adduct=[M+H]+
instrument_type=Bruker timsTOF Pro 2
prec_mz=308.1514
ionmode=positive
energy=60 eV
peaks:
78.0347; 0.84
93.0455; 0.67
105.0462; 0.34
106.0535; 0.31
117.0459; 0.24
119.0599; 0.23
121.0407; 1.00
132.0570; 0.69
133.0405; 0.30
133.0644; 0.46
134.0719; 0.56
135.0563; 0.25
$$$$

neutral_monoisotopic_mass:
307.1433
What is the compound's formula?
C17H17N5O
Suggested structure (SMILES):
O=C(Nc1ccc2nc[nH]c2c1)c1ccc(NCC2CC2)nc1
